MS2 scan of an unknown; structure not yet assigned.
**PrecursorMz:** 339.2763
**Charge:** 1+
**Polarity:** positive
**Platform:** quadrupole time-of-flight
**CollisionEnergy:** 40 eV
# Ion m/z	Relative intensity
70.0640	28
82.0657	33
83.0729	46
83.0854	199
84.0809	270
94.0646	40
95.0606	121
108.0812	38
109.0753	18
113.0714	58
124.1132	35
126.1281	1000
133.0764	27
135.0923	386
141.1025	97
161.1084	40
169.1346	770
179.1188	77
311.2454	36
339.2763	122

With [M+H]+ as the ion type, we get M = 339.2763 - 1.0073 = 338.2690.
Formula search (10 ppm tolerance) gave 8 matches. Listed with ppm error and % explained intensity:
C11H34N10S +0.5 ppm, 47%
C18H34N4O2 +2.5 ppm, 95%
C11H31FN10O +7.1 ppm, 48%
C13H32F2N8 -8.2 ppm, 47%
C23H34N2 -9.4 ppm, 66%
C18H34N4O2 explains m/z 169.1346 as C9H17N2O+, a fragment for which C23H34N2 has no subformula.
Highest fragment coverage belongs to C18H34N4O2, which deviates by +2.5 ppm and has RDBE 4.
Key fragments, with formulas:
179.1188 C10H15N2O+, loss of C8H20N2O
169.1346 C9H17N2O+, loss of C9H18N2O
141.1025 C7H13N2O+, loss of C11H22N2O
135.0923 C8H11N2+, loss of C10H24N2O2
126.1281 C8H16N+, loss of C10H19N3O2
113.0714 C5H9N2O+, loss of C13H26N2O
95.0606 C5H7N2+, loss of C13H28N2O2
84.0809 C5H10N+, loss of C13H25N3O2; tetrahydropyridinium (piperidine type)
83.0854 C6H11+, loss of C12H24N4O2
Parts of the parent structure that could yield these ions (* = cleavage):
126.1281 *C1CCN(C)CC1(C)C
Match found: C18H34N4O2 / CCN(CC)C1CCN(C(=O)C(=O)NC2CCN(C)CC2(C)C)C1
